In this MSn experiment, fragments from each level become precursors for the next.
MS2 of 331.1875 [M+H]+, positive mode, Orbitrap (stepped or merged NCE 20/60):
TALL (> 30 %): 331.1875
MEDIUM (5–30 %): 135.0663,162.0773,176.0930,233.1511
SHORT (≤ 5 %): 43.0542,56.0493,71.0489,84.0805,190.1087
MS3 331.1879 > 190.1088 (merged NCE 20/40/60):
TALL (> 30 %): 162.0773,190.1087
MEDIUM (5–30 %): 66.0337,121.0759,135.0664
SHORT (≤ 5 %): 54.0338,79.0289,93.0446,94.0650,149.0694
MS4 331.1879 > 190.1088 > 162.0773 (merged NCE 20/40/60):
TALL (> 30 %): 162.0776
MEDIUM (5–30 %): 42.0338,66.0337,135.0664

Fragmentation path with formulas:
C16H23N6O2+ -(C7H11NO2)-> C9H12N5+ -(C2H4)-> C7H8N5+
Composition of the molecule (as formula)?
C16H22N6O2
Tentative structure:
Cc1nnc2ccc(N3CCCN(C(=O)C4CCOC4)CC3)nn12
